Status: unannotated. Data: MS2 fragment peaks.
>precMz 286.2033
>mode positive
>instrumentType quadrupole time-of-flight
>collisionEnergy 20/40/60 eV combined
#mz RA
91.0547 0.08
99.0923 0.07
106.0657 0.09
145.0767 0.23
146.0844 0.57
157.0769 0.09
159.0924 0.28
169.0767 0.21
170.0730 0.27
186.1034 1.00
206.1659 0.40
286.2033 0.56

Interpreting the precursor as [M+H]+ gives M = 286.2033 - 1.0073, i.e. 285.1960 Da.
Tolerance 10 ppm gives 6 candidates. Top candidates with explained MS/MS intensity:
C13H24FN5O -1.6 ppm, 45%
C16H23N5 +2.4 ppm, 92%
C15H28ClN3 -4.0 ppm, 2%
C13H27N5S -9.4 ppm, 19%
Looks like C16H23N5 is the answer: fragments fit, +2.4 ppm, RDBE 8.
Product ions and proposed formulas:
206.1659 C12H20N3+, loss of C4H4N2
186.1034 C11H12N3+, loss of C5H12N2
170.0730 C10H8N3+, loss of C6H16N2
169.0767 C11H9N2+, loss of C5H15N3
159.0924 C10H11N2+, loss of C6H13N3
157.0769 C10H9N2+, loss of C6H15N3
146.0844 C9H10N2+, loss of C7H14N3
145.0767 C9H9N2+, loss of C7H15N3
106.0657 C7H8N+, loss of C9H16N4
Fragmentation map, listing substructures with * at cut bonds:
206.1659 *Nc1cccc(CN2CCN(C)CC2)c1
186.1034 *Cc1cccc(NCc2cc[nH]n2)c1
170.0730 *c1cccc(NCc2cc[nH]n2)c1
Best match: 3-[(4-methylpiperazin-1-yl)methyl]-N-[(1H-pyrazol-3-yl)methyl]aniline (C16H23N5), SMILES C1CN(C)CCN1Cc1cccc(NCc2cc[nH]n2)c1
